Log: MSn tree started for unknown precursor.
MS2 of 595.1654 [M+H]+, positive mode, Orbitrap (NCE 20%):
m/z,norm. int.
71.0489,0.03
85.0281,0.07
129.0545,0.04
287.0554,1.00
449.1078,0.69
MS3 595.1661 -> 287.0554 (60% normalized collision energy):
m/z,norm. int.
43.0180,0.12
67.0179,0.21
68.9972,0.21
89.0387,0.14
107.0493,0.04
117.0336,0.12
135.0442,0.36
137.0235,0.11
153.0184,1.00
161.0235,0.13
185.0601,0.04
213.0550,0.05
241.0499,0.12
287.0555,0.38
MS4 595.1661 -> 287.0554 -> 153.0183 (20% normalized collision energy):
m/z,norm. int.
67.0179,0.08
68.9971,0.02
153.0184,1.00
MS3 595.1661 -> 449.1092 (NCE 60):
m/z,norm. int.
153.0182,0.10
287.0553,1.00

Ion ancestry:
C27H31O15+ -(C12H20O9)-> C15H11O6+ -(C8H6O2)-> C7H5O4+
C27H31O15+ -(C6H10O4)-> C21H21O11+
Formula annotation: C27H30O15
Chemical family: Phenylpropanoids and polyketides > Flavonoids > Flavonoid glycosides
Compound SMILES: CC1OC(OCC2OC(Oc3cc(O)c4c(=O)cc(-c5ccc(O)c(O)c5)oc4c3)C(O)C(O)C2O)C(O)C(O)C1O
Structure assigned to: Luteolin 7-rutinoside
Which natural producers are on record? Mentha x piperita, Cynara cardunculus, Trachycarpus wagnerianus and 7 more
